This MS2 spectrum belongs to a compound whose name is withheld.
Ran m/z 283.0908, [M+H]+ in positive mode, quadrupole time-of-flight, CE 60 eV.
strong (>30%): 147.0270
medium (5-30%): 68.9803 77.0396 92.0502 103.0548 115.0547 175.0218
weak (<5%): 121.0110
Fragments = 175.0218 C10H7OS+, 147.0270 C9H7S+, 92.0502 C6H6N+, 77.0396 C6H5+
Diagnostic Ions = 77.0396 = phenyl
Formula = C16H14N2OS
Smiles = Cc1ccnc(NC(=O)c2sc3ccccc3c2C)c1
